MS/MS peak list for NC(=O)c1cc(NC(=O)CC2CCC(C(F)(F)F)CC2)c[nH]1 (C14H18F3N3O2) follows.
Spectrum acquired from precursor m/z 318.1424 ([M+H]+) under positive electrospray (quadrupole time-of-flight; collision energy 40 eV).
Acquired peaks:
# Peak m/z  rel. int.  ion
79.054  39  C6H7+
81.045  144  C4H5N2+
83.061  1000  C4H7N2+
97.045  76  C6H6F+
105.070  44  C8H9+
109.040  596  C5H5N2O+
123.042  41  C5H6F3+
125.076  313  C8H10F+
126.067  146  C5H8N3O+
145.083  486  C8H11F2+
165.089  166  C8H12F3+
301.116  148  C14H16F3N2O2+
Collision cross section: 176.9
